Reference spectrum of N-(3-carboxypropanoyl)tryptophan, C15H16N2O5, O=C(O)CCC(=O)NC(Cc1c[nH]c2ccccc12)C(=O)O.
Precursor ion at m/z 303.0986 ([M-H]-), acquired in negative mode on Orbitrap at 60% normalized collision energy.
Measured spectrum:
41.9980 (19),
55.0183 (3),
70.0290 (3),
72.0083 (7),
72.0448 (27),
74.0240 (41),
82.0290 (2),
84.0083 (9),
98.0239 (100),
99.0079 (4),
111.0317 (3),
112.0395 (12),
116.0496 (100),
130.0651 (4),
142.0651 (38),
159.0917 (2),
195.0913 (27),
197.1071 (4),
222.0779 (2),
223.0861 (12)
